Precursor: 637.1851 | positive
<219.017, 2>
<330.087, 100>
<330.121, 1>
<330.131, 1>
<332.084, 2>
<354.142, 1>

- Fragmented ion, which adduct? [2M+Na]+
- Identify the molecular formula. C16H18ClNO3
- Precursor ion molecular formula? C32H36Cl2N2NaO6+
- MS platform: Bruker timsTOF Pro 2
- Energy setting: 20/40/60 eV combined
- Collision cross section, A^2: 243.0
